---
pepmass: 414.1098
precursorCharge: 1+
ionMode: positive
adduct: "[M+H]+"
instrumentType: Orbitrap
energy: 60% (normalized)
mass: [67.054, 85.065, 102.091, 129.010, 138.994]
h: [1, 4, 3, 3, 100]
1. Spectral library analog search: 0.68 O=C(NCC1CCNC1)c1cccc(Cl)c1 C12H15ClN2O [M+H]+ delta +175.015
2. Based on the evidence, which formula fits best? C22H20ClNO5
3. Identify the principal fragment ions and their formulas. 85.065 C5H9O+
4. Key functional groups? lactam; ketone; phenol; benzene ring; aryl chloride
5. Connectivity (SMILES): c1(C(O)=C2C(=O)C(=O)N(CC3CCCO3)C2c2ccc(O)cc2)ccc(Cl)cc1
